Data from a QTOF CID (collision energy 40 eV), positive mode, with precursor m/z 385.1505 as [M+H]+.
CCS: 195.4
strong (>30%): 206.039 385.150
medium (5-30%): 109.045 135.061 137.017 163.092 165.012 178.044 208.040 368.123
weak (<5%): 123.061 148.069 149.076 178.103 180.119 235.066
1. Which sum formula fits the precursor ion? C20H22FN4OS+
2. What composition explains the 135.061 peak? C9H8F+
3. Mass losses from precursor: H3N (ammonia) to 368.123
4. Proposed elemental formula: C20H21FN4OS
5. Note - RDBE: 12
6. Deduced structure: Cc1nc(N)c2c(C)c(C(=O)N3CCC(C)(c4cccc(F)c4)C3)sc2n1
7. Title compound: 6-[3-(3-fluorophenyl)-3-methylpyrrolidine-1-carbonyl]-2,5-dimethylthieno[2,3-d]pyrimidin-4-amine
